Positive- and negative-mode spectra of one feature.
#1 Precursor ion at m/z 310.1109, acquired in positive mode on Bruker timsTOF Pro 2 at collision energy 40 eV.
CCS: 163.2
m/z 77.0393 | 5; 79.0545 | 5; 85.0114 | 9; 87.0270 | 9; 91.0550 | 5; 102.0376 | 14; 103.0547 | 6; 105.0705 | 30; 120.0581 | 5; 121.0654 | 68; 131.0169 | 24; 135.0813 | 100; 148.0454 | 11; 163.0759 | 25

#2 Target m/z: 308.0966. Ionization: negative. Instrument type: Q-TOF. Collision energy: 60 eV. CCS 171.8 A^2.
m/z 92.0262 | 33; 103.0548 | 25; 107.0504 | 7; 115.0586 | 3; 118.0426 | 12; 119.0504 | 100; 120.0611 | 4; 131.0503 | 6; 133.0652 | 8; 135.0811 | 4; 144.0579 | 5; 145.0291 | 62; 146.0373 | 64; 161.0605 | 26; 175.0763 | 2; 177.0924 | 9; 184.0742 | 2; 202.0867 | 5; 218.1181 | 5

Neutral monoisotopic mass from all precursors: 309.1036 from 310.1109 as [M+H]+; 309.1039 from 308.0966 as [M-H]-.
FORMULA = C15H19NO4S
FRAGMENTS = from the [M+H]+ precursor, 163.0759 C10H11O2+, 135.0813 C9H11O+, 131.0169 C5H7O2S+, 121.0654 C8H9O+, 105.0705 C8H9+
SMILES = COc1cccc(CCC(=O)NC2(C(=O)O)CCSC2)c1
